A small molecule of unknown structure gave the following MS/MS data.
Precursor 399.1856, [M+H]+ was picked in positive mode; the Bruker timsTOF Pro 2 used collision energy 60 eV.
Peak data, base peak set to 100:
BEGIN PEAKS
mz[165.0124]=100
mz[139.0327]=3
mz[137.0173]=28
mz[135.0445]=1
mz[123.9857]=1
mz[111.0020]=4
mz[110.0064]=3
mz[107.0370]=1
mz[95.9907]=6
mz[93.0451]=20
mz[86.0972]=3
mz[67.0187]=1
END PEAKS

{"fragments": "165.0124 C7H5N2OS+; 139.0327 C6H7N2S+; 137.0173 C6H5N2S+", "formula": "C21H26N4O2S", "rdbe": "11", "groups": "amide, methoxy, tertiary amine, benzene ring, piperidine, imidazole, thiazole", "smiles": "COc1ccccc1C(CNC(=O)c1sc2nccn2c1C)N1CCCCC1"}
